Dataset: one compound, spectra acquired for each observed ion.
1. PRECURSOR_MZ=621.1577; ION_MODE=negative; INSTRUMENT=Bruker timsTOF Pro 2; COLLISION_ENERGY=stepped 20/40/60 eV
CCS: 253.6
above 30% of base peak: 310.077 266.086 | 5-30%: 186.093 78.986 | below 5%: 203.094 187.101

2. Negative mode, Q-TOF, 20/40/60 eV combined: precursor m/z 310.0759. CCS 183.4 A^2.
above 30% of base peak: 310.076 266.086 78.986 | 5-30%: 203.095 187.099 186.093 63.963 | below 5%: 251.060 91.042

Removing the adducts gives 311.0825 from 621.1577 as [2M-H]-, 311.0832 from 310.0759 as [M-H]-.
{"formula": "C14H17NO5S", "fragments": "from the [M-H]- precursor, 266.086 C13H16NO3S-; 186.093 C12H12NO-; 78.986 CH3O2S-; 63.963 O2S-", "smiles": "c1(NC(=O)C2(CC)CC2)cc(C(=O)O)cc(S(C)(=O)=O)c1", "name": "3-(1-ethylcyclopropaneamido)-5-methanesulfonylbenzoic acid"}
